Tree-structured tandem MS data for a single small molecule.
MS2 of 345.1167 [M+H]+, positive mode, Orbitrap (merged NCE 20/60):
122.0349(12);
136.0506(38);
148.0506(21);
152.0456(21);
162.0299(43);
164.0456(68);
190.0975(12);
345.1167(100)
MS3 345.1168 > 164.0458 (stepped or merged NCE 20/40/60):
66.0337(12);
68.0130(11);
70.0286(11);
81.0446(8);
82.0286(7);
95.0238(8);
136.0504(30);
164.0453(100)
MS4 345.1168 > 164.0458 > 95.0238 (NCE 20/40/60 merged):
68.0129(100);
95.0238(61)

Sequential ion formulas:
C14H16F3N4O3+ -(C7H10F3NO)-> C7H6N3O2+
Formula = C14H15F3N4O3
Smiles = CC1(C)CN(C(=O)c2cnc3[nH]c(=O)[nH]c3c2)CC(C(F)(F)F)O1
